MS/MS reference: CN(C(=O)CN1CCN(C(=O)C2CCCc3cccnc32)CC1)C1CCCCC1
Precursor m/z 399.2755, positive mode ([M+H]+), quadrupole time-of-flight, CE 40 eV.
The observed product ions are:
160.077 = 100 | 99.092 = 94 | 258.161 = 80 | 132.081 = 59 | 203.118 = 48 | 240.208 = 42 | 229.135 = 10 | 240.151 = 7 | 399.276 = 6 | 117.058 = 5 | 98.084 = 5.
CCS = 199.1
